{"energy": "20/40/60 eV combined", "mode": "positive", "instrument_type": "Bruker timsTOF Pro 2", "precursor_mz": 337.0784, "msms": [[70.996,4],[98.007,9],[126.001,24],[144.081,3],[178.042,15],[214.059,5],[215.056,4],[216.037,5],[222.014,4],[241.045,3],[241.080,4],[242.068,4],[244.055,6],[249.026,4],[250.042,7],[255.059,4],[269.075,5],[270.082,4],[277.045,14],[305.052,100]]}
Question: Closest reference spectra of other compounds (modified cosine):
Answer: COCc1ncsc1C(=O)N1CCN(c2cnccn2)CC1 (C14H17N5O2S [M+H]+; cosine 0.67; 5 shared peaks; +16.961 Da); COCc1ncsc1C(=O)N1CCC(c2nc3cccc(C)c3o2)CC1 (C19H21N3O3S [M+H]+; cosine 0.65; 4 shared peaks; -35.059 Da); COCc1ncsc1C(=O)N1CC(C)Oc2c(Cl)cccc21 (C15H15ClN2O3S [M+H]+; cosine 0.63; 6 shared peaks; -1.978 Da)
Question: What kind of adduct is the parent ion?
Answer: [M+H]+
Question: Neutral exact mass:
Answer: 336.0699
Question: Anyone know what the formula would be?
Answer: C16H17ClN2O2S
Question: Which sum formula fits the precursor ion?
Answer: C16H18ClN2O2S+
Question: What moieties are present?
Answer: amide, methoxy, benzene ring, thiazole, aryl chloride
Question: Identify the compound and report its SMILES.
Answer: COCc1ncsc1C(=O)N1CCCc2cc(Cl)cc(C)c21
Question: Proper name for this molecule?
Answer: 6-chloro-1-[4-(methoxymethyl)-1,3-thiazole-5-carbonyl]-8-methyl-1,2,3,4-tetrahydroquinoline
